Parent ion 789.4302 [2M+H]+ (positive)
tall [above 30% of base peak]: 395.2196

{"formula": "C21H26N6O2", "fragments": "395.2196 C21H27N6O2+", "instrument": "Bruker timsTOF Pro 2", "collision_energy": "20 eV", "ccs": "273.2"}
